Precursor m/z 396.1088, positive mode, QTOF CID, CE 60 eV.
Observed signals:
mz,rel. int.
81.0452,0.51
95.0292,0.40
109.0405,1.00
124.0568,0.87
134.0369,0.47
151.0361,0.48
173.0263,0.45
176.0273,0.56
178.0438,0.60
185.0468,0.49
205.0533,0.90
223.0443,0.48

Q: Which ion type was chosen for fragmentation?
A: [M+H]+
Q: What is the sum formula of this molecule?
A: C17H13F4N5O2
Q: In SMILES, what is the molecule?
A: COc1ccc(-n2ncc(C(=O)N(C)c3ccc(F)cc3)c2C(F)(F)F)nn1
